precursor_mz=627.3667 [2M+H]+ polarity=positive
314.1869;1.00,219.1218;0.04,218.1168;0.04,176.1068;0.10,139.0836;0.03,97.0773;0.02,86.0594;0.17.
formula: C18H23N3O2
precursor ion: C36H47N6O4+
fragments: 314.1869 C18H24N3O2+; 218.1168 C13H16NO2+; 176.1068 C11H14NO+; 86.0594 C4H8NO+
smiles: Cc1ccccc1CC(=O)N1CCOCC1c1c(C)n[nH]c1C
instrument: Bruker timsTOF Pro 2
collision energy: 20/40/60 eV combined
ccs: 245.7
